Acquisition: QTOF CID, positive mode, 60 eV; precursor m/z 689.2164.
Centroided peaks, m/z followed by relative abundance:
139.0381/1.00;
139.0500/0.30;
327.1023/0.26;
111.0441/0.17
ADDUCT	[2M+H]+
FORMULA	C14H20N2O6S
FRAGMENTS	139.0381 C7H7O3+; 111.0441 C6H7O2+
NAME	5-{[1-(1-methanesulfonylpyrrolidin-2-yl)-N-methylformamido]methyl}-2-methylfuran-3-carboxylic acid
SMILES	Cc1oc(CN(C)C(=O)C2CCCN2S(C)(=O)=O)cc1C(=O)O
